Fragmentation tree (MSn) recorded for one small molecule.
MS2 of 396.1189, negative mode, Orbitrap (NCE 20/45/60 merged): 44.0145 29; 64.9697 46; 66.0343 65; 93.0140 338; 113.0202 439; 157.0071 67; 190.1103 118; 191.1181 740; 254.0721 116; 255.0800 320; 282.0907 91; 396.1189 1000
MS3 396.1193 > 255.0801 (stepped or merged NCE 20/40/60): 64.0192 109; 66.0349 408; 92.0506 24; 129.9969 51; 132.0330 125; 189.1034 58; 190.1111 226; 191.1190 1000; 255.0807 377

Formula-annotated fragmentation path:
C18H20F2N3O3S- -(C7H5F2N)-> C11H15N2O3S-
- Identify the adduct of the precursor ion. [M-H]-
- What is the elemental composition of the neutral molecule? C18H21F2N3O3S
- Deduced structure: CC(C)CN1CCn2cc(S(=O)(=O)NCc3ccc(F)cc3F)cc2C1=O
